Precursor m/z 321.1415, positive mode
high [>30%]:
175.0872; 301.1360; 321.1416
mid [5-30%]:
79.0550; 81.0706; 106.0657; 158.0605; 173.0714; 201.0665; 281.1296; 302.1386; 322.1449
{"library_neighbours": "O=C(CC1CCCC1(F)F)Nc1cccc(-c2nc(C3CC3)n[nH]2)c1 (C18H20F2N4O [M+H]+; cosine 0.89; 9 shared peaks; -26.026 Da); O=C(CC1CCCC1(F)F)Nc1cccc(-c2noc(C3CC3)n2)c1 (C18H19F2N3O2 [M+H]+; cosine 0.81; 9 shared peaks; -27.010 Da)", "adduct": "[M+H]+", "formula": "C17H18F2N2O2", "neutral_losses": "FH (hydrogen fluoride) to 301.1360", "groups": "amide, benzene ring", "smiles": "Cc1coc(-c2cccc(NC(=O)CC3CCCC3(F)F)c2)n1", "instrument": "Bruker timsTOF Pro 2", "collision_energy": "stepped 20/40/60 eV", "ccs": "178.7"}
